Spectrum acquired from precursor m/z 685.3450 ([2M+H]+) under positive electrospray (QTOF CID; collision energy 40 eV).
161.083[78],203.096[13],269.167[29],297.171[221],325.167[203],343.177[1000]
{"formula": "C18H22N4O3", "fragments": "343.177 C18H23N4O3+; 325.167 C18H21N4O2+; 297.171 C17H21N4O+; 161.083 C8H9N4+", "smiles": "O=C(CC1(C(=O)O)CCCCCC1)Nc1cccc(-n2ccnn2)c1"}
